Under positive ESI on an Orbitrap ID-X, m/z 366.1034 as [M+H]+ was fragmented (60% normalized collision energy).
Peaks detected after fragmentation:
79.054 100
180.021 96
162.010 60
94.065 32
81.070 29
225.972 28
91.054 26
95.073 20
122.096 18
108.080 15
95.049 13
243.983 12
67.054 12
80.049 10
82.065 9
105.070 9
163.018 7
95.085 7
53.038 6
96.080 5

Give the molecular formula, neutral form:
C17H20ClN3O2S
What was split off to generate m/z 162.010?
C8H16N2O2S
Can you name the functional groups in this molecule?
primary amine; sulfonamide; benzene ring; pyridine; pyrrolidine; aryl chloride
Write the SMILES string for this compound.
O=S(=O)(c1cccc2c(Cl)ccnc12)N1CC(CN)CC12CCC2
